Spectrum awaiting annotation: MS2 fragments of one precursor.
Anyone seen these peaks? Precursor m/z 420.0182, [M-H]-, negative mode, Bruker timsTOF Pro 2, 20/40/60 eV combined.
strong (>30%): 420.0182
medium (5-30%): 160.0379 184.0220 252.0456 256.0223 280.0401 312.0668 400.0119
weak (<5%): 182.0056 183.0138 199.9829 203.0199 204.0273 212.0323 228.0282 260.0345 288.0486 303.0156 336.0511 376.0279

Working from [M-H]-: M = 420.0182 + 1.0073 = 421.0255 Da.
formula_candidates=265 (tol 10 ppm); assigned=C16H11F4NO6S; error=+2.7 ppm; rdbe=10
With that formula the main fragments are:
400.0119 C16H9F3NO6S-, loss of hydrogen fluoride (FH)
184.0220 C8H4F2NO2-, loss of C8H6F2O4S
182.0056 C8H2F2NO2-, loss of C8H8F2O4S
160.0379 C7H5F3N-, loss of C9H5FO6S
Structural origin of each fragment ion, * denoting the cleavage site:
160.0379 *Nc1ccc(*)c(C(F)(F)F)c1
Match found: C16H11F4NO6S / COC(=O)c1ccc(F)cc1S(=O)(=O)Nc1ccc(C(=O)O)c(C(F)(F)F)c1
